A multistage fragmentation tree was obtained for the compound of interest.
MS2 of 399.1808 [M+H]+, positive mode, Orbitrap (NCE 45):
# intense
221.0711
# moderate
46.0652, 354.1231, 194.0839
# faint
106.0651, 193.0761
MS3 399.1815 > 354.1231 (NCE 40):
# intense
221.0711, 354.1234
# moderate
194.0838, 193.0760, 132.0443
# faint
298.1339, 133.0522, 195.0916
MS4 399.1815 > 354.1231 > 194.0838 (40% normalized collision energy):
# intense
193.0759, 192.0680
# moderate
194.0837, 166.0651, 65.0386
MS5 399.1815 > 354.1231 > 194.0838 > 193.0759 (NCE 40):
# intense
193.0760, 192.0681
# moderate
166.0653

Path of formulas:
C24H23N4O2+ -(C2H7N)-> C22H16N3O2+ -(C9H6NO2)-> C13H10N2+ -(H)-> C13H9N2+
Q: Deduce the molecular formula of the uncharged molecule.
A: C24H22N4O2
Q: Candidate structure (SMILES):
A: CN(C)C(=O)Cc1ccc(NC(=O)c2ccc(-n3cnc4ccccc43)cc2)cc1
